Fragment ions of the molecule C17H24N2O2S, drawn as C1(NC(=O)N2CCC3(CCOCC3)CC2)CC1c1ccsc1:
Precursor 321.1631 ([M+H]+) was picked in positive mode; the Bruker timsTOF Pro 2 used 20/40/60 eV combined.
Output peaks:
major (> 30 %)	123.027 [C7H7S+]; 182.118 [C10H16NO2+]; 199.145 [C10H19N2O2+]
moderate (5–30 %)	79.055 [C6H7+]; 93.071 [C7H9+]; 95.086 [C7H11+]; 110.098 [C7H12N+]; 140.108 [C8H14NO+]; 152.108 [C9H14NO+]; 156.139 [C9H18NO+]; 164.108 [C10H14NO+]; 321.164 [C17H25N2O2S+]
Collision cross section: 176.8
